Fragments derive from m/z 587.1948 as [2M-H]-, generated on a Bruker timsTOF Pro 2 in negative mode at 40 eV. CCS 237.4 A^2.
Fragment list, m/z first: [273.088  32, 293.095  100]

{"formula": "C14H15FN2O4", "smiles": "C1(CF)(NC(=O)c2ccc3oc(=O)[nH]c3c2)CCOCC1"}
